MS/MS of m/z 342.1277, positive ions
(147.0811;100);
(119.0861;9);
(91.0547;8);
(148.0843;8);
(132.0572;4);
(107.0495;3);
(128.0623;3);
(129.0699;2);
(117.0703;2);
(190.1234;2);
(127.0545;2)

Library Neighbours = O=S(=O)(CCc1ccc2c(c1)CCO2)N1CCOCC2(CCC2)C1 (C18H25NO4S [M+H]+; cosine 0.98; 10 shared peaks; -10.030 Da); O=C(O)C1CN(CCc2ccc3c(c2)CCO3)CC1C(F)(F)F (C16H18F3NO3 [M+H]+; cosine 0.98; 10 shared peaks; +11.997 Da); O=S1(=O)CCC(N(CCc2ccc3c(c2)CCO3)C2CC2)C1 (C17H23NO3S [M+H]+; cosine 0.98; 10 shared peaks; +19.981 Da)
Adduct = [M+H]+
Neutral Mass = 341.1198
Candidate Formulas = C11H19N9S2 (-0.2 ppm), C18H19N3O2S (+1.8 ppm), C10H15F4N7O2 (-5.6 ppm); 64 CHNOPSFCl formulas within 10 ppm
Formula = C18H19N3O2S
Precursor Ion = C18H20N3O2S+
Diagnostic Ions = 107.0495 = hydroxybenzyl, 91.0547 = benzyl/tropylium
Groups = tertiary amine, benzene ring, thiophene, pyrimidine
Smiles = CN(CCc1ccc2c(c1)CCO2)Cc1nc2ccsc2c(=O)[nH]1
Instrument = Bruker timsTOF Pro 2
Collision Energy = 40 eV
Ccs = 172.7
